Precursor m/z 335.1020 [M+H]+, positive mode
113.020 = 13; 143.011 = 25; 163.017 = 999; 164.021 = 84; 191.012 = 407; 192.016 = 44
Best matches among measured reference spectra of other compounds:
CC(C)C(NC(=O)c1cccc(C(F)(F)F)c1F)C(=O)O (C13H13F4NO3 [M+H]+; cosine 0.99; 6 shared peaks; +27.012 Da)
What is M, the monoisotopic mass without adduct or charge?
334.0941
Formula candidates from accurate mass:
C13H15N6O3P (+1.2 ppm), C14H14F4N2O3 (+2.0 ppm), C15H10N8O2 (+6.1 ppm), C14H20ClFN2O2S (+8.7 ppm); 90 CHNOPSFCl formulas within 10 ppm
Top-ranked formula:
C14H14F4N2O3
Determine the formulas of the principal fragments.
191.012 C8H3F4O+
What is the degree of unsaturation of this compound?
7
Can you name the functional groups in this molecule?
amide; alcohol; benzene ring; piperidine; trifluoromethyl; aryl fluoride
Q: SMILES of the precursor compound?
NC(=O)C1(O)CCCN(C(=O)c2cc(F)cc(C(F)(F)F)c2)C1
Instrument:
Bruker timsTOF Pro 2
Which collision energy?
60 eV
Collision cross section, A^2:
170.1
